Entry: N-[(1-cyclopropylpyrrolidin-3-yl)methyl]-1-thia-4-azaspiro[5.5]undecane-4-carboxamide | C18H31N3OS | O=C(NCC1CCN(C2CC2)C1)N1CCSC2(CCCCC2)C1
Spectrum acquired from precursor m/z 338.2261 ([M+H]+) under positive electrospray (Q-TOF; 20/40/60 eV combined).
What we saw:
w (below 5%): 82.0654 [C5H8N+] / 104.0172 [C3H6NOS+] / 124.1130 [C8H14N+] / 172.1159 [C9H18NS+]
m (5-30%): 95.0861 [C7H11+] / 122.0973 [C8H12N+] / 125.0718 [C6H9N2O+]
s (above 30% of base peak): 167.1186 [C9H15N2O+] / 338.2262 [C18H32N3OS+]
CCS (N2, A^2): 183.2
